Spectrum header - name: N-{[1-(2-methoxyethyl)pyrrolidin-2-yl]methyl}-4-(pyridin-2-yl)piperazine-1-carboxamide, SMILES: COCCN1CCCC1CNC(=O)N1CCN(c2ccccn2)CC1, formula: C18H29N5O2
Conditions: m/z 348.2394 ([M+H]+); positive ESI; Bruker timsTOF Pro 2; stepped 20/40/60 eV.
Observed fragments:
185.129		1.000 C9H17N2O2+
153.103		0.326 C8H13N2O+
348.240		0.100 C18H30N5O2+
127.087		0.098 C6H11N2O+
164.119		0.068 C9H14N3+
121.077		0.064 C7H9N2+
142.123		0.035 C8H16NO+
97.089		0.032 C6H11N+
82.065		0.024 C5H8N+
84.081		0.024 C5H10N+
125.072		0.023 C6H9N2O+
110.097		0.020 C7H12N+
CCS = 187.9
